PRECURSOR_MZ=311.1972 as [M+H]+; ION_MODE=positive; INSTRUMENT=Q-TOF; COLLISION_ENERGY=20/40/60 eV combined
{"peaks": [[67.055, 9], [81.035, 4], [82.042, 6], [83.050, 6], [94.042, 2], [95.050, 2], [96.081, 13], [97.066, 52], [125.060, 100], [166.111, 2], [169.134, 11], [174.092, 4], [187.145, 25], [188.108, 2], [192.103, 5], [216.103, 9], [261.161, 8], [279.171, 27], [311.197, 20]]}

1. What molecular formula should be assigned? C16H26N2O4
2. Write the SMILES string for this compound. COCc1ccc(CN2CCCC(O)(CC(=O)N(C)C)C2)o1
3. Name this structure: 2-(3-hydroxy-1-{[5-(methoxymethyl)furan-2-yl]methyl}piperidin-3-yl)-N,N-dimethylacetamide
